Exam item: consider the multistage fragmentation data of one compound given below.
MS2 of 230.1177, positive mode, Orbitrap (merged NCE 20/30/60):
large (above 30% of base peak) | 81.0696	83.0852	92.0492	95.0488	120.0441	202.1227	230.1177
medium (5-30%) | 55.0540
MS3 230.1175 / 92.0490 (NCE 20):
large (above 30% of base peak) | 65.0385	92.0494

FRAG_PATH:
C14H16NO2+, minus C8H10O2 gives C6H6N+
What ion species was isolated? [M+H-H2O]+
MolecularFormula: C14H17NO3
Canonical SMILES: O=C(O)C1CCCCC1C(=O)Nc1ccccc1
